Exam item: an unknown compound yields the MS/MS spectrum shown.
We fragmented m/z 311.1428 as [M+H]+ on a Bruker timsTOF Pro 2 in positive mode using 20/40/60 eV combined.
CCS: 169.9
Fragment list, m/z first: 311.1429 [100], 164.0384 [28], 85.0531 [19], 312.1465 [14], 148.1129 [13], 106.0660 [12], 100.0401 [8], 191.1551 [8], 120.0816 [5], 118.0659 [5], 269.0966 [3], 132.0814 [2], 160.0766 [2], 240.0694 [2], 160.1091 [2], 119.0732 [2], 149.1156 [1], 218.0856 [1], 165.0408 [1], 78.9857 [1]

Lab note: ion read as [M+H]+, so M = 311.1428 - 1.0073 = 310.1355 Da.
The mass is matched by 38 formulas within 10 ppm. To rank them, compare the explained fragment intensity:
C15H22N2O3S +1.3 ppm, 89%
C10H17F3N6O2 -3.2 ppm, 86%
C12H23FN2O4S -2.4 ppm, 85%
C15H19FN2O4 +8.5 ppm, 85%
The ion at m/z 78.9857 discriminates the candidates: C15H22N2O3S gives CH3O2S+, while C10H17F3N6O2 offers no subformula.
Record: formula C15H22N2O3S; mass accuracy +1.3 ppm; RDBE 6; chosen by fragment support.
Assigned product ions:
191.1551 C12H19N2+, loss of C3H4O3S
164.0384 C5H10NO3S+, loss of C10H13N
148.1129 C10H14N+, loss of C5H9NO3S
120.0816 C8H10N+, loss of C7H13NO3S
118.0659 C8H8N+, loss of C7H15NO3S
106.0660 C7H8N+, loss of C8H15NO3S
85.0531 C4H7NO+, loss of C11H16NO2S
Structure: CCC1CN(c2ccccc2)CCN1C(=O)CS(C)(=O)=O (C15H22N2O3S).
